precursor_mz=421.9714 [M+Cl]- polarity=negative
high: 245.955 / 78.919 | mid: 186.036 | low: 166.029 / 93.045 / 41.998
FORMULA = C17H11BrFN3O2
DIAGNOSTIC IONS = 78.919 = bromide, 41.998 = cyanate
SMILES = O=C(Nc1cccnc1)c1cc(C(=O)c2c(F)cccc2Br)c[nH]1
NAME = ERK5-IN-2
INSTRUMENT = Orbitrap ID-X
COLLISION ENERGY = 60% (normalized)
